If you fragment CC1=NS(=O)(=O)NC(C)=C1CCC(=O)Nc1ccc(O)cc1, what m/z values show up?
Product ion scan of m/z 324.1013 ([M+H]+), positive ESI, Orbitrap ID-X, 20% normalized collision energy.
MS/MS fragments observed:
324.102   38, 306.091   29, 265.064   99, 244.145   29, 215.049   63,
192.066   63, 173.038   100, 110.060   100
